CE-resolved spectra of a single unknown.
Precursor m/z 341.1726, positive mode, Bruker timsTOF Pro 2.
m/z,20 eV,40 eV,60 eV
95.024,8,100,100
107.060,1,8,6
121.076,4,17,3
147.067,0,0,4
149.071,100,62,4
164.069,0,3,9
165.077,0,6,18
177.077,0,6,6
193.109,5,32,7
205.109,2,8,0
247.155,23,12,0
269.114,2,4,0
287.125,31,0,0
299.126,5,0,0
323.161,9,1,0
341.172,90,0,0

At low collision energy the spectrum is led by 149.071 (C8H9N2O+); at high energy, 95.024 (C4H3N2O+) takes over.
adduct: [M+H]+
fragments: 287.125 C13H15N6O2+; 193.109 C9H13N4O+; 165.077 C7H9N4O+; 149.071 C8H9N2O+; 121.076 C7H9N2+; 95.024 C4H3N2O+
formula: C17H20N6O2
name: 1-cyclobutyl-N-{5-ethyl-6-methyl-4-oxo-1H,4H,5H-pyrazolo[4,3-c]pyridin-3-yl}-1H-pyrazole-5-carboxamide
smiles: c1(=O)c2c(NC(=O)c3ccnn3C3CCC3)n[nH]c2cc(C)n1CC
